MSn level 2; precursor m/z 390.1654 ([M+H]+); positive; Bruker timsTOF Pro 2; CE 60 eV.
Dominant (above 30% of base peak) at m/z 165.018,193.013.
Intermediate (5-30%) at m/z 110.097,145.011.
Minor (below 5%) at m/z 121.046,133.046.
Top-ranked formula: C20H24FN3O2S
Elucidated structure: Cc1c(C(=O)N2CCC(N3CCCC3C(N)=O)CC2)sc2cccc(F)c12
